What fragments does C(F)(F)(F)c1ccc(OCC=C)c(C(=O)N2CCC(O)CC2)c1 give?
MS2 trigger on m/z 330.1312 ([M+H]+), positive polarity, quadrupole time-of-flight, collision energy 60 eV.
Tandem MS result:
82.0657 8
84.0810 11
100.0762 8
109.0454 8
113.0206 18
115.0561 11
133.0282 12
133.0454 69
141.0156 6
145.0275 40
145.0462 8
153.0521 20
159.0428 15
161.0218 100
164.0441 15
173.0219 33
173.0568 9
189.0169 90
201.0175 11
270.0728 6
Collision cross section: 172.8
